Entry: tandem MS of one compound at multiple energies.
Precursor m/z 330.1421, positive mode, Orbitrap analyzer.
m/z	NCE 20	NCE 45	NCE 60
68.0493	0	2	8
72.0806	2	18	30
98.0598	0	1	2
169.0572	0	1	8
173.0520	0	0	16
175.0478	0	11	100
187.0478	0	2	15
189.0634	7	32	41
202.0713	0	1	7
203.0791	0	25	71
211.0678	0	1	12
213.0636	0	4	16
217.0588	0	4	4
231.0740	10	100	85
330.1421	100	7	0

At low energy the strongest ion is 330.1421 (C15H19F3N3O2+), but at high energy 175.0478 (C7H6F3N2+) outgrows it.
adduct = [M+H]+
fragments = 231.0740 C10H10F3N2O+; 213.0636 C10H8F3N2+; 211.0678 C10H9F2N2O+; 203.0791 C9H10F3N2+; 189.0634 C8H8F3N2+; 187.0478 C8H6F3N2+; 175.0478 C7H6F3N2+; 72.0806 C4H10N+
formula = C15H18F3N3O2
smiles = O=C(C1CN(c2cccc(C(F)(F)F)n2)CCO1)N1CCCC1
